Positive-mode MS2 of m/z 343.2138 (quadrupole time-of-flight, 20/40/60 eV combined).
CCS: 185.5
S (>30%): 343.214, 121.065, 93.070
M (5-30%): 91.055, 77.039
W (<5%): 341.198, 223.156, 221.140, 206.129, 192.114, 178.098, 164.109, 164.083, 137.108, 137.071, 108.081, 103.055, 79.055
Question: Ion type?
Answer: [M+H]+
Question: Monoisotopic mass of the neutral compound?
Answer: 342.2056
Question: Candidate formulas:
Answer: C14H29F3N4S (+0.1 ppm), C19H26N4O2 (+2.8 ppm), C14H26F4N4O (+6.6 ppm); 33 CHNOPSFCl formulas within 10 ppm
Question: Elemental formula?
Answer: C19H26N4O2
Question: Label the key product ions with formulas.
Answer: 223.156 C11H19N4O+, 221.140 C11H17N4O+, 121.065 C8H9O+, 93.070 C7H9+, 91.055 C7H7+, 77.039 C6H5+
Question: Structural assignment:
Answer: Cc1noc(C23CCN(C)CC2CN(Cc2ccc(CO)cc2)C3)n1
